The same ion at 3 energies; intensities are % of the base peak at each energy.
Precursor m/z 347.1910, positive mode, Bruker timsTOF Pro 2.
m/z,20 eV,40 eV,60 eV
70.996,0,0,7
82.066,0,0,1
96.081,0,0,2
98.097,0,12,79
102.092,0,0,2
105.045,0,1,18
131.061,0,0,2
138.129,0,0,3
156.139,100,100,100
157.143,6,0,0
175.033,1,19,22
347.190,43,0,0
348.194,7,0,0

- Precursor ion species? [M+H]+
- Major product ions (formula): 175.033 C9H7N2S+; 156.139 C9H18NO+; 98.097 C6H12N+
- What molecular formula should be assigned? C18H26N4OS
- Proper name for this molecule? 1-{4-[({[2-(pyridin-2-yl)-1,3-thiazol-4-yl]methyl}amino)methyl]piperidin-1-yl}propan-2-ol
- 2D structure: CC(O)CN1CCC(CNCc2csc(-c3ccccn3)n2)CC1
